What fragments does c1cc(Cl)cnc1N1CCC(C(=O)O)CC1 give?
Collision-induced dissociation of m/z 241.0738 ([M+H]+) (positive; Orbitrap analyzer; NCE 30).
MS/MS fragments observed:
- >30%: 141.021	195.068	223.063	241.074
- 5-30%: 167.037	193.053	205.053
- <5%: 129.021	179.037
